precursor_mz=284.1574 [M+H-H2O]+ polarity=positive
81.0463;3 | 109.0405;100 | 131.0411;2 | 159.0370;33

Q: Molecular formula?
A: C14H21F2N3O2
Q: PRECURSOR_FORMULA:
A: C14H20F2N3O+
Q: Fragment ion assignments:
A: 159.0370 C6H5F2N2O+, 109.0405 C5H5N2O+
Q: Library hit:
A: 1-(difluoromethyl)-N-[(1-hydroxy-2,2-dimethylcyclopentyl)methyl]-5-methyl-1H-pyrazole-3-carboxamide
Q: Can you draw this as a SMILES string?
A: Cc1cc(C(=O)NCC2(O)CCCC2(C)C)nn1C(F)F
Q: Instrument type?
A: Bruker timsTOF Pro 2
Q: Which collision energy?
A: 60 eV
Q: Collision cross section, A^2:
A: 165.4
